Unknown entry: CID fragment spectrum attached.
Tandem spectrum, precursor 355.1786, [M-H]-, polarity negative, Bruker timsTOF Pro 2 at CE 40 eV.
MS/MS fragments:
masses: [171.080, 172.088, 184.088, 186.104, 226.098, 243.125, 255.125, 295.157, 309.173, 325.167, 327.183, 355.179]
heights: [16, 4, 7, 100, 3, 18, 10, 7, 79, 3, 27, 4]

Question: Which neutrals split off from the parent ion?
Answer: CO (carbon monoxide) to 327.183
Question: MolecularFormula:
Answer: C19H24N4O3
Question: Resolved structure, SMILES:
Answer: Cc1ccccc1-c1cc(NC(=O)CN2CCCCC(O)C2=O)n(C)n1
